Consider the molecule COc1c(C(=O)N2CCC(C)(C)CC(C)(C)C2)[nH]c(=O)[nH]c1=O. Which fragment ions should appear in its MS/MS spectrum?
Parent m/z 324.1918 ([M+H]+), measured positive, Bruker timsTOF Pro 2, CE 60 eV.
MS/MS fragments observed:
1) 169.0250 = 0.10
2) 156.1754 = 0.04
3) 126.0068 = 1.00
4) 112.0040 = 0.08
5) 98.0121 = 0.51
6) 85.0407 = 0.03
Collision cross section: 176.0
